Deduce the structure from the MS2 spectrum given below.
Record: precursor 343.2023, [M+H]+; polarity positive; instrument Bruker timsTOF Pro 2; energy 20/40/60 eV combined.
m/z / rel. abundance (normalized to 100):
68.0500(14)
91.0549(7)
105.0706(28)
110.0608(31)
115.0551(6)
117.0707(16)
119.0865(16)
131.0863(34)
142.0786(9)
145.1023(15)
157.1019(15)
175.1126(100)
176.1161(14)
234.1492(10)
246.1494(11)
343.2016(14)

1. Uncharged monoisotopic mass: 342.1943
2. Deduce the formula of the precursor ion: C20H27N2O3+
3. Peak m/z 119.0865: C9H11+
4. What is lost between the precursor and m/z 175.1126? C8H12N2O2
5. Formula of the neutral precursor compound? C20H26N2O3
6. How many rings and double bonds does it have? 9
7. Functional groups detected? amide; benzene ring
8. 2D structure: Cc1ccccc1C1(C(=O)N(C)Cc2c(C)noc2C)CCOCC1
